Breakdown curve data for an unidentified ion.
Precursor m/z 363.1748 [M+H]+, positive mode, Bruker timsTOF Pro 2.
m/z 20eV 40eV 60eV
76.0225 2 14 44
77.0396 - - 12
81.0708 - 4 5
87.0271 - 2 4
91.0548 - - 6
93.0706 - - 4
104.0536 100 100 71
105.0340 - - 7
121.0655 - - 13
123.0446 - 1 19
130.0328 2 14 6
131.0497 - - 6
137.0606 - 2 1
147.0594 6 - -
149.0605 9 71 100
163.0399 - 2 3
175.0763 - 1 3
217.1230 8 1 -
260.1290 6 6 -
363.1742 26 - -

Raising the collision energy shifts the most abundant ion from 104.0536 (C4H10NS+) to 149.0605 (C9H9O2+).
fragments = 149.0605 C9H9O2+; 130.0328 C5H8NOS+; 123.0446 C7H7O2+; 121.0655 C8H9O+; 104.0536 C4H10NS+; 77.0396 C6H5+; 76.0225 C2H6NS+
formula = C19H26N2O3S
smiles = C1CCC(CNC(=O)N2CCSCC2)(c2ccc3c(c2)OCCO3)C1
